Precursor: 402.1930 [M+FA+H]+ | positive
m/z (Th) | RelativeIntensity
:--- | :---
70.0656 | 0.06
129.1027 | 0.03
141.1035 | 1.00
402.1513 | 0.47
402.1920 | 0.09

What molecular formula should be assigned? C19H22FN5O. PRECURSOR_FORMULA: C20H25FN5O3+. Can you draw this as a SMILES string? c1(CCNC(=O)N2CCCCC2c2ncc[nH]2)c[nH]c2cc(F)ccc12. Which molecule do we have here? N-[2-(6-fluoro-1H-indol-3-yl)ethyl]-2-(1H-imidazol-2-yl)piperidine-1-carboxamide. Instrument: Bruker timsTOF Pro 2. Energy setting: 20 eV. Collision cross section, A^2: 192.5.
